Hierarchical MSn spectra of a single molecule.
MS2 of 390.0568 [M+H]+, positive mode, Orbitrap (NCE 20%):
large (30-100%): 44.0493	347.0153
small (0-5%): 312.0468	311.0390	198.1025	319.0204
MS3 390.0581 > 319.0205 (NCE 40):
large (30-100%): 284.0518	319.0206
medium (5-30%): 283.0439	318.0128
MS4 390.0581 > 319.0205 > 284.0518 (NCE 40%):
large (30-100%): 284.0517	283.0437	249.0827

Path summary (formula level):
C19H15Cl2FN3O+ -(C3H5NO)-> C16H10Cl2FN2+ -(Cl)-> C16H10ClFN2+
Q: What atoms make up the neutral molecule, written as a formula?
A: C19H14Cl2FN3O
Q: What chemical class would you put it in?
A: Alkaloids and derivatives > Harmala alkaloids
Q: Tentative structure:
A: CC1Cc2c([nH]c3cc(Cl)c(F)cc23)C2(N1)C(=O)Nc1ccc(Cl)cc12
Q: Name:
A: Cipargamin
